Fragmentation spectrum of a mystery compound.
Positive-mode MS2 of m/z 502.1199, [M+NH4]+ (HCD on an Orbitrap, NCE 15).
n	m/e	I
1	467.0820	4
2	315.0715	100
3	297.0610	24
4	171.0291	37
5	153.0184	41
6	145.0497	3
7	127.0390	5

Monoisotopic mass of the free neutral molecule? 484.0853. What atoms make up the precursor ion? C20H24NO14+. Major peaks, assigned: 467.0820 C20H19O13+, 315.0715 C13H15O9+, 297.0610 C13H13O8+, 171.0291 C7H7O5+, 153.0184 C7H5O4+, 145.0497 C6H9O4+, 127.0390 C6H7O3+. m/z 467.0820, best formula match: C20H19O13+. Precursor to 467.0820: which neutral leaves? H5NO. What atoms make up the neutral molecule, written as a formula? C20H20O14. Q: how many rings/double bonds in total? 11. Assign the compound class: Tannins. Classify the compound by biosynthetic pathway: Shikimates and Phenylpropanoids; Phenolic acids (C6-C1). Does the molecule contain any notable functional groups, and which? ester, phenol, alcohol, glycoside, benzene ring. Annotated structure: O=C(OCC1OC(OC(=O)c2cc(O)c(O)c(O)c2)C(O)C(O)C1O)c1cc(O)c(O)c(O)c1.
